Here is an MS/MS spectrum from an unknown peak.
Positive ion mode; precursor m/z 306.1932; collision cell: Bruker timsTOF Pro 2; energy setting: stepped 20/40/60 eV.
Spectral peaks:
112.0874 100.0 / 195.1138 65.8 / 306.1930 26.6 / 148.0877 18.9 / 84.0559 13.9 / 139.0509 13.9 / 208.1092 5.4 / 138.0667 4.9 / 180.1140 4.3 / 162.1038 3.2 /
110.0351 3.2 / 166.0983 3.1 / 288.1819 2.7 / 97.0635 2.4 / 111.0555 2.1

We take [M+H]+, so the intact neutral weighs 306.1932 - 1.0073 = 305.1859 Da.
Accurate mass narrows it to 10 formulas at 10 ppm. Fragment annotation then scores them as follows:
C12H24FN5O3 -1.3 ppm, 97%
C15H23N5O2 +2.5 ppm, 100%
C13H28N3O3P -3.0 ppm, 82%
C10H24ClN9 +5.3 ppm, 91%
C15H23N5O2 (+2.5 ppm, RDBE 7) gives the best fit to the product ions.
Explaining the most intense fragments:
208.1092 C10H14N3O2+, loss of C5H10N2
195.1138 C10H15N2O2+, loss of C5H9N3
148.0877 C8H10N3+, loss of C7H14N2O2
139.0509 C6H7N2O2+, loss of C9H17N3
138.0667 C6H8N3O+, loss of C9H16N2O
112.0874 C5H10N3+, loss of C10H14N2O2
84.0559 C3H6N3+, loss of C12H18N2O2
Answer: 4-(3-tert-butyl-1,2,4-oxadiazol-5-yl)-N-(3-ethyl-1H-pyrazol-5-yl)butanamide; C15H23N5O2; C(=O)(CCCc1nc(C(C)(C)C)no1)Nc1cc(CC)n[nH]1
